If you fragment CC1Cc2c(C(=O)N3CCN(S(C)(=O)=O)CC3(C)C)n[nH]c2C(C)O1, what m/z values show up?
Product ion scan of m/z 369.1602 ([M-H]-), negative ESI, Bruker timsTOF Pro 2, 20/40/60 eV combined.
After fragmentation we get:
> 30 %: 107.0618 [C6H7N2-] / 176.0835 [C9H10N3O-] / 220.1098 [C11H14N3O2-] / 291.1835 [C15H23N4O2-] / 369.1605 [C16H25N4O4S-]
5–30 %: 94.9808 / 151.0882 [C8H11N2O-] / 247.1569 [C13H19N4O-]
≤ 5 %: 93.9964 [CH4NO2S-] / 148.0436 [C5H10NO2S-] / 191.0856 [C7H15N2O2S-]
Ion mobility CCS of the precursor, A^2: 193.6
